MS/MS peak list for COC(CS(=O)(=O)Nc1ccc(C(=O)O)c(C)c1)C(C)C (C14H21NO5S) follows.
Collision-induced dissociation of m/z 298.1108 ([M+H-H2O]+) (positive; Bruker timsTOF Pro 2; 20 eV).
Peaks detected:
0-5% at m/z 132.046 [C8H6NO+] / 146.059 / 180.012 [C8H6NO2S+] / 198.022 [C8H8NO3S+].
5-30% at m/z 202.123 / 266.084 [C13H16NO3S+].
30-100% at m/z 134.061 [C8H8NO+] / 196.007 [C8H6NO3S+] / 298.112 [C14H20NO4S+].
